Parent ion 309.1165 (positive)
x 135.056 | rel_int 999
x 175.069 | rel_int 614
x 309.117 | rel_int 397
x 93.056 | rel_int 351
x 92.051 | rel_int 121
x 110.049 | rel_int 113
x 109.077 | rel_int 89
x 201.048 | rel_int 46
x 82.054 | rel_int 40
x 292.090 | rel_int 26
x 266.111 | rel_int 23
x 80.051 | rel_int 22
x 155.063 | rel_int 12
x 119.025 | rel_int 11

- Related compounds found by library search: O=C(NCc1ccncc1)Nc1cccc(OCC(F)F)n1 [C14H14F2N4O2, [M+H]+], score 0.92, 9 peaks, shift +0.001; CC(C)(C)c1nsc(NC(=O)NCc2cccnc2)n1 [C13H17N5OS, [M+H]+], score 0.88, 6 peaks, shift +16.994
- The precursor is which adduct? [M+H]+
- What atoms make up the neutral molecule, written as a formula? C14H14F2N4O2
- Number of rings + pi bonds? 9
- Elucidated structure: O=C(NCc1cccnc1)Nc1cccc(OCC(F)F)n1
- Common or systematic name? 3-[6-(2,2-difluoroethoxy)pyridin-2-yl]-1-[(pyridin-3-yl)methyl]urea
- MS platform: Bruker timsTOF Pro 2
- Collision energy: 20/40/60 eV combined
- CCS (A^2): 169.8
